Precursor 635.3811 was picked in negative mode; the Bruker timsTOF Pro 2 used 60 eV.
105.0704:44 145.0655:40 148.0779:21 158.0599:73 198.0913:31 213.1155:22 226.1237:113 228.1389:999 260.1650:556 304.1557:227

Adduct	[2M-H]-
Formula	C18H26N2O3
Fragments	260.1650 C16H22NO2-; 228.1389 C15H18NO-; 226.1237 C15H16NO-; 158.0599 C10H8NO-; 105.0704 C8H9-
Smiles	CCOc1ccccc1C(CC(=O)N1CCCCC1)NC(C)=O
Name	N-[1-(2-ethoxyphenyl)-3-oxo-3-(piperidin-1-yl)propyl]acetamide
